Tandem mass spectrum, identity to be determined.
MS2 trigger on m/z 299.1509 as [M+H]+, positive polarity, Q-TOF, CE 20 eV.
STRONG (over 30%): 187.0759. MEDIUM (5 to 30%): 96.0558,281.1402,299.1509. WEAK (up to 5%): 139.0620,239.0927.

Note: [M+H]+ assumed; M = 299.1509 - 1.0073 = 298.1436 Da.
My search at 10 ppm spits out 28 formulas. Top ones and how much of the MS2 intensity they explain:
C13H19FN4O3 -1.7 ppm, 99%
C16H18N4O2 +2.2 ppm, 100%
C11H18F4N4O +6.5 ppm, 99%
C9H15FN10O +7.3 ppm, 100%
Equal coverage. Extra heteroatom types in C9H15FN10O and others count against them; C16H18N4O2 stands (+2.2 ppm, RDBE 10).
Explaining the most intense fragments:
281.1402 C16H17N4O+, loss of water (H2O)
187.0759 C12H11O2+, loss of C4H8N4
96.0558 C4H6N3+, loss of C12H13NO2
Final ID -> CC(C)c1ccc2occ(C(=O)NCc3ncn(C)n3)c2c1 | C16H18N4O2
